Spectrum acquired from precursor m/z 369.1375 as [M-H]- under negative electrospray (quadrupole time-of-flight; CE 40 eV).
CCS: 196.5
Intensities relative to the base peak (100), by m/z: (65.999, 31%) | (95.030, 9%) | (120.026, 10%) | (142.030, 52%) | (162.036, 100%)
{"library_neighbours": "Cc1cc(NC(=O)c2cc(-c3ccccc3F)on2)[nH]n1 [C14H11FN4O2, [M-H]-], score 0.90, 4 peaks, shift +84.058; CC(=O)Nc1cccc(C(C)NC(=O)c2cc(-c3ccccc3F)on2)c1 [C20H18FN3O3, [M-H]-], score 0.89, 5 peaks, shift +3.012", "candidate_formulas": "C19H19FN4O3 (+1.8 ppm), C11H20F6N4O3 (+2.2 ppm), C11H23F5N4O2S (-3.8 ppm), C19H22ClF3N2 (+6.5 ppm), C13H28Cl2N6S (-6.9 ppm); 88 CHNOPSFCl formulas within 10 ppm", "formula": "C19H19FN4O3", "fragments": "162.036 C9H5FNO-; 142.030 C9H4NO-; 65.999 C3NO-", "groups": "amide, benzene ring, pyrazole, aryl fluoride", "smiles": "c1ccc(F)c(-c2cc(CNC(=O)c3n[nH]c4c3CC(C)OC4C)no2)c1"}
